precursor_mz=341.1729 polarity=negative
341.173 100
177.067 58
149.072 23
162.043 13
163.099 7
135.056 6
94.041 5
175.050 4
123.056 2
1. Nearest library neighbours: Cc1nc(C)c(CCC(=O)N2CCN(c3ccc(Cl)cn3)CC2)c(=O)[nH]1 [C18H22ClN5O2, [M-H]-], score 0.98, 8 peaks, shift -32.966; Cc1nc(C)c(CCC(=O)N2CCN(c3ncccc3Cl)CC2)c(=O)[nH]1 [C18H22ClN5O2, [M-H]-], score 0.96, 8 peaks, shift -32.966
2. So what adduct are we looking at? [M-H]-
3. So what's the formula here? C17H22N6O2
4. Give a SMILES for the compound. c1(CCC(=O)N2CCN(c3ncccn3)CC2)c(C)nc(C)[nH]c1=O
5. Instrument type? Bruker timsTOF Pro 2
6. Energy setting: 20/40/60 eV combined
7. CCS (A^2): 261.1
